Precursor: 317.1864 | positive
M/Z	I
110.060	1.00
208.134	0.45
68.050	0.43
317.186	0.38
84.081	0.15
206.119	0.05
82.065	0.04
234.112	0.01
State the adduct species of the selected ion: [M+H]+. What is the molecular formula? C18H24N2O3. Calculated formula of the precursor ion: C18H25N2O3+. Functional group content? methoxy, tertiary amine, benzene ring, piperidine. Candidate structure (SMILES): c1(C)noc(C)c1CN1CCC(Oc2ccc(OC)cc2)CC1. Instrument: Bruker timsTOF Pro 2. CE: 20/40/60 eV combined. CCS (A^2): 183.8.
